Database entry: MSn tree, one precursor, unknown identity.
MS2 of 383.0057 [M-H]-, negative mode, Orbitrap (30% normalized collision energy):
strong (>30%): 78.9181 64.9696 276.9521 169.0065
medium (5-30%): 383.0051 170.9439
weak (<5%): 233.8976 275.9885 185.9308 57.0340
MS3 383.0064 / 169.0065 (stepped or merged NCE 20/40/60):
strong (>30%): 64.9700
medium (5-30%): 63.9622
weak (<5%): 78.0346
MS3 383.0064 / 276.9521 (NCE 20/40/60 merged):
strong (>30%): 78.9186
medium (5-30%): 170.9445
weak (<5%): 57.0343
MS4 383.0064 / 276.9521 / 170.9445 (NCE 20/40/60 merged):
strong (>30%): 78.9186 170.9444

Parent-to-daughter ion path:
C15H16BrN2O3S-, minus C9H11BrO gives C6H5N2O2S-
1. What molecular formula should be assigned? C15H17BrN2O3S
2. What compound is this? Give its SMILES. CCCOc1cc(S(=O)(=O)NCc2ccncc2)ccc1Br
